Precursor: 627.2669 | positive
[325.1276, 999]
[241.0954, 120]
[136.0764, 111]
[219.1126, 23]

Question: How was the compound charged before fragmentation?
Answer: [2M+Na]+
Question: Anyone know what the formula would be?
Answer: C15H18N4O3
Question: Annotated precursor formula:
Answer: C30H36N8NaO6+
Question: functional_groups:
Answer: methoxy; urea; benzene ring
Question: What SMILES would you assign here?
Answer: COc1ccccc1C(NC(=O)NC1CC1)c1noc(C)n1
Question: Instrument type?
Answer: Bruker timsTOF Pro 2
Question: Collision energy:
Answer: 40 eV
Question: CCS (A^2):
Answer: 250.7
